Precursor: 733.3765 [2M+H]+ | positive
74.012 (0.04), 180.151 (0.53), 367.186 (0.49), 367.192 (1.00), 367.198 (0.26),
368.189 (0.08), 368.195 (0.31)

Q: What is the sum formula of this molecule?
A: C21H23FN4O
Q: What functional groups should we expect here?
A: amide; benzene ring; piperidine; imidazole; aryl fluoride
Q: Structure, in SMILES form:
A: Cn1ccnc1CC1CCN(C(=O)c2c[nH]cc2-c2ccc(F)cc2)CC1
Q: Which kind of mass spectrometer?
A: Bruker timsTOF Pro 2
Q: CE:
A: 40 eV
Q: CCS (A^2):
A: 268.5
